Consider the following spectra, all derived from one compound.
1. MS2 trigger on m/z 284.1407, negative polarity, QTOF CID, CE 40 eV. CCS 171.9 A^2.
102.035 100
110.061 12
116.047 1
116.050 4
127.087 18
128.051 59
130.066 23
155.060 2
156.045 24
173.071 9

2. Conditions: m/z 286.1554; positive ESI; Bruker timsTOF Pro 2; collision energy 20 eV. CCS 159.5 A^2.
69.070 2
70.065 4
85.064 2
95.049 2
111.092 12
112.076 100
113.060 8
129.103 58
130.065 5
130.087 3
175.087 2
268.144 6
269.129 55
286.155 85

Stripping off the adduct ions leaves 285.1480 from 284.1407 as [M-H]-; 285.1481 from 286.1554 as [M+H]+.
{"formula": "C16H19N3O2", "fragments": "from the [M-H]- precursor, 156.045 C10H6NO-; 130.066 C9H8N-; 128.051 C9H6N-; 127.087 C6H11N2O-; 102.035 C7H4N-", "smiles": "N#Cc1ccc(CCC(=O)NC2CCC(=O)NC2C)cc1", "name": "3-(4-cyanophenyl)-N-(2-methyl-6-oxopiperidin-3-yl)propanamide"}
